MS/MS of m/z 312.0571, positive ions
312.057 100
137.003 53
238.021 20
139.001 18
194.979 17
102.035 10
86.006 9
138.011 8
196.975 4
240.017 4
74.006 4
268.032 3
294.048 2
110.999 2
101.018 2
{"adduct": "[M+H]+", "candidate_formulas": "C8H17ClF2NO5P (-0.9 ppm), C13H14ClN3O2S (+1.0 ppm), C9H4F3N9O (+2.4 ppm), C8H8F3N5O5 (+6.7 ppm), C10H18ClN3O2S2 (-9.9 ppm); 70 CHNOPSFCl formulas within 10 ppm", "formula": "C13H14ClN3O2S", "smiles": "OCC1CN(c2nnc(-c3ccccc3Cl)s2)CCO1", "instrument": "Bruker timsTOF Pro 2", "collision_energy": "20/40/60 eV combined", "ccs": "167.4"}
